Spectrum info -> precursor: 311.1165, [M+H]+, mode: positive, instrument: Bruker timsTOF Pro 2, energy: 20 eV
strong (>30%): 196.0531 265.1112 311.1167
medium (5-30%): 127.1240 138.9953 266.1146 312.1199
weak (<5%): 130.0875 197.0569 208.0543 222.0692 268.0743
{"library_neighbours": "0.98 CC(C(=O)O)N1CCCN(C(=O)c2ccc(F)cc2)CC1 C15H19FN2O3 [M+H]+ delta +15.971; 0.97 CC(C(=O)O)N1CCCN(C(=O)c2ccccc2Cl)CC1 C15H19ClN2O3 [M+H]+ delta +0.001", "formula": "C15H19ClN2O3", "precursor_ion": "C15H20ClN2O3+", "smiles": "CC(C(=O)O)N1CCCN(C(=O)c2ccc(Cl)cc2)CC1"}
